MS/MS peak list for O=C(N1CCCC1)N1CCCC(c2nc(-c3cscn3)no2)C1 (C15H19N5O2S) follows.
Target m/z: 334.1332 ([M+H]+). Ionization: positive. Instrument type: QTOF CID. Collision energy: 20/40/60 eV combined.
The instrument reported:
peak_mz  rel. int.  ion
94.066  6  C6H8N+
98.061  73  C5H8NO+
123.997  5  C4H2N3S+
151.992  50  C5H2N3OS+
220.055  7  C10H10N3OS+
235.065  7  C10H11N4OS+
263.061  23  C11H11N4O2S+
334.134  100  C15H20N5O2S+
